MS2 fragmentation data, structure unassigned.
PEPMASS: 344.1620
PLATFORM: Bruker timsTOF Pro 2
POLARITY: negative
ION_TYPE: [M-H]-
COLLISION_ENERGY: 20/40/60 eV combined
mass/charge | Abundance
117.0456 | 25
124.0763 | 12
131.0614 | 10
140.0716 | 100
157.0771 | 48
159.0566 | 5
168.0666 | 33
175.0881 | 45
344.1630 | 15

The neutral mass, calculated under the [M-H]- assumption, is 344.1620 + 1.0073 = 345.1693 Da.
The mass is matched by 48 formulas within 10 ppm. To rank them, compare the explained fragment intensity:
C11H23N9O2S -0.8 ppm, 100%
C18H23N3O4 +1.2 ppm, 100%
C16H28NO5P -3.6 ppm, 100%
C17H28ClNO4 -4.1 ppm, 100%
Result: C18H23N3O4 (+1.2 ppm, RDBE 9). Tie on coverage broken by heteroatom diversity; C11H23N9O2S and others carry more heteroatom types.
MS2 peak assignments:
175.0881 C10H11N2O-, loss of C8H11NO3
168.0666 C8H10NO3-, loss of C10H12N2O
157.0771 C10H9N2-, loss of C8H13NO4
140.0716 C7H10NO2-, loss of C11H12N2O2
117.0456 C7H5N2-, loss of C11H17NO4
Fragments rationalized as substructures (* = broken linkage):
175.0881 *N1c2ccccc2NC(=O)C1(C)C
168.0666 *C(=O)CN1CCCC(C(=O)O)C1
140.0716 *CN1CCCC(C(=O)O)C1
Conclusion: 1-[2-(2,2-dimethyl-3-oxo-1,2,3,4-tetrahydroquinoxalin-1-yl)-2-oxoethyl]piperidine-3-carboxylic acid, C18H23N3O4, CC1(C)C(=O)Nc2ccccc2N1C(=O)CN1CCCC(C(=O)O)C1.
